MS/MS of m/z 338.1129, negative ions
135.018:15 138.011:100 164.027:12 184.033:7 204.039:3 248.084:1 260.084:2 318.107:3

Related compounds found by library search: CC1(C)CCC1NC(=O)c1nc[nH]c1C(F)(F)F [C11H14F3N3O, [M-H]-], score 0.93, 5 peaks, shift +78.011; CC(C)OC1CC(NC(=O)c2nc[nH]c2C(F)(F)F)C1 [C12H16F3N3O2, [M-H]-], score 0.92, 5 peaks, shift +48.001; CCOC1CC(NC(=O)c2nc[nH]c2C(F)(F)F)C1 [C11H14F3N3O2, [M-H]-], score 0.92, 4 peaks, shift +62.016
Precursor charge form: [M-H]-
Identify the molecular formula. C16H16F3N3O2
Major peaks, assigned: 164.027 C7H3FN3O-; 138.011 C5HFN3O-; 135.018 C4H2F3N2-
Name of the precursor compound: N-[(1r,3r)-3-(hydroxymethyl)-3-phenylcyclobutyl]-5-(trifluoromethyl)-1H-imidazole-4-carboxamide
Propose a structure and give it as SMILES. O=C(NC1CC(CO)(c2ccccc2)C1)c1nc[nH]c1C(F)(F)F
Instrument: Bruker timsTOF Pro 2
Which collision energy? 40 eV
CCS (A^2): 182.3
